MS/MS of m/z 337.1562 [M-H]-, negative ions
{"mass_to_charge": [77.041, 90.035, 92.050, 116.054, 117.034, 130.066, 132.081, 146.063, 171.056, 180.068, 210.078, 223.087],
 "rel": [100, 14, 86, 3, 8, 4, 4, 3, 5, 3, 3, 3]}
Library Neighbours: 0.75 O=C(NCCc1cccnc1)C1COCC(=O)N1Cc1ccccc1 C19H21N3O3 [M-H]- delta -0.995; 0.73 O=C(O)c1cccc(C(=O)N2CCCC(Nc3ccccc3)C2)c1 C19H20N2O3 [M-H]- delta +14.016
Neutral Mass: 338.1630
Formula: C20H22N2O3
Fragments: 92.050 C6H6N-, 90.035 C6H4N-, 77.041 C6H5-
Smiles: OC(=O)c1ccc(C(=O)N(Cc2ccccc2)C(C)C2CC2)nc1C
Name: 6-[benzyl(1-cyclopropylethyl)carbamoyl]-2-methylpyridine-3-carboxylic acid
Instrument: Bruker timsTOF Pro 2
Collision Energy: 60 eV
Ccs: 191.1
